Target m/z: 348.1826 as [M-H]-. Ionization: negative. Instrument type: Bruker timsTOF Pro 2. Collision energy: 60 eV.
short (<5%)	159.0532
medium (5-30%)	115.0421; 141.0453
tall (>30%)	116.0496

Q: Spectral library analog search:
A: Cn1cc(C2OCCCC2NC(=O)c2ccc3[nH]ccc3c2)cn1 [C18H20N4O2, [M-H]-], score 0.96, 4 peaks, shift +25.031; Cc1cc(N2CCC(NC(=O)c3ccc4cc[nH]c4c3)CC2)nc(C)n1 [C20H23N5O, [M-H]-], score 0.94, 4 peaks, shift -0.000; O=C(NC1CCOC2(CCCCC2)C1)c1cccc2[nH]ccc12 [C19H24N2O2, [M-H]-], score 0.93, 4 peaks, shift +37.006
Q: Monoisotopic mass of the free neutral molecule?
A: 349.1903
Q: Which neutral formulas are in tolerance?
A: C20H23N5O (-1.1 ppm), C17H29F2NO2S (+3.4 ppm), C13H28N5O4P (+5.7 ppm), C19H28ClN3O (-6.3 ppm), C12H24FN7O4 (+7.1 ppm); 29 CHNOPSFCl formulas within 10 ppm
Q: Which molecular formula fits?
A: C20H23N5O
Q: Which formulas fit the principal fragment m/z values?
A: 141.0453 C9H5N2-; 116.0496 C8H6N-; 115.0421 C8H5N-
Q: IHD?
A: 12
Q: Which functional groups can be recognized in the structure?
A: amide; benzene ring; indole; piperidine; pyrimidine
Q: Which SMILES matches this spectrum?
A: Cc1cc(N2CCC(NC(=O)c3ccc4[nH]ccc4c3)CC2)nc(C)n1
